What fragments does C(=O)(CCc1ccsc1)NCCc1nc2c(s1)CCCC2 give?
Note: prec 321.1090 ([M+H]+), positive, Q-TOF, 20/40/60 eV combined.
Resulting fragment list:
166.0696 999 C9H12NS+
321.1104 448 C16H21N2OS2+
138.0380 100 C7H8NS+
154.0695 80 C8H12NS+
97.0115 47 C5H5S+
183.0962 41 C9H15N2S+
79.0554 33
111.0274 21 C6H7S+
CCS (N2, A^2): 170.4
